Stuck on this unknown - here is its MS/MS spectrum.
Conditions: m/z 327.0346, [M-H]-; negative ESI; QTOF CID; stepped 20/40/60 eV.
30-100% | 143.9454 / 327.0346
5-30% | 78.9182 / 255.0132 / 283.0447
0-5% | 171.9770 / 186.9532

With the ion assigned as [M-H]-, the free molecule has mass 327.0346 + 1.0073 = 328.0419.
Allowing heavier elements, C13H17BrN2O3 fits at -1.2 ppm (RDBE 6).
Peak-by-peak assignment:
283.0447 C12H16BrN2O-, loss of carbon dioxide (CO2)
255.0132 C10H12BrN2O-, loss of C3H4O2
143.9454 C4H3BrN-, loss of C9H13NO3
78.9182 Br-, loss of C13H16N2O3; bromide
Verdict: O=C(O)C1CCN(C(=O)c2cc(Br)cn2CC)CC1 (formula C13H17BrN2O3).
